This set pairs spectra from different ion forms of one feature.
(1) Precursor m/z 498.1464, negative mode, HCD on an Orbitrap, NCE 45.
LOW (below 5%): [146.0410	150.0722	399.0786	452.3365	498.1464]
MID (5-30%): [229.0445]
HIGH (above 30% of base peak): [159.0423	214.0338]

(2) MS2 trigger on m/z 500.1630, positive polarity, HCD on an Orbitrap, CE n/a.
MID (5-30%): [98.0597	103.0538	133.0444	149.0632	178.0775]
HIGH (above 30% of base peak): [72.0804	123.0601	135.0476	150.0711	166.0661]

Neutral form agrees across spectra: 499.1537 from 498.1464 as [M-H]-, 499.1557 from 500.1630 as [M+H]+.
{"formula": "C23H25F4N3O3S", "fragments": "from the [M-H]- precursor, 214.0338 C9H9FNO2S-; 159.0423 C8H6F3-", "smiles": "C1Cc2cc(S(=O)(=O)NC(Cc3cccc(C(F)(F)F)c3)C(=O)N3CCCC3)cc(F)c2CN1", "name": "PFI-2"}
